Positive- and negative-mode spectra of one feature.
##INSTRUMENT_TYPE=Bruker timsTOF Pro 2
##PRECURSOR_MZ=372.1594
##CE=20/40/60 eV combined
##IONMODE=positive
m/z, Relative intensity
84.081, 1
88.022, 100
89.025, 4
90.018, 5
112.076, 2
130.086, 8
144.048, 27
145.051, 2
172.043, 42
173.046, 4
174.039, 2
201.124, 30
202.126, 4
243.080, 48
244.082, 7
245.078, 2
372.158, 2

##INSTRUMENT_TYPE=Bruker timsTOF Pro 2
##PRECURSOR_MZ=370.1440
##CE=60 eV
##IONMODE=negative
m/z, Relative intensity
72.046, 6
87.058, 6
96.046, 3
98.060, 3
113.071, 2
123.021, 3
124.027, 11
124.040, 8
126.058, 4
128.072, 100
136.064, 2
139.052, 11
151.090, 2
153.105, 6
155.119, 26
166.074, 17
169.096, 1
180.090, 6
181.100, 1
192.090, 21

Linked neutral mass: 371.1521 from 372.1594 as [M+H]+, 371.1513 from 370.1440 as [M-H]-
1. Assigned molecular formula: C16H25N3O5S
2. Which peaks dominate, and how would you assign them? from the [M-H]- precursor, 155.119 C8H15N2O-, 139.052 C6H7N2O2-, 128.072 C6H10NO2-, 124.040 C6H6NO2-, 124.027 C5H4N2O2-
3. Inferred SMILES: CCC(=O)N1CSCC1C(=O)N(C)CC(=O)N1CCCC(C(=O)O)C1
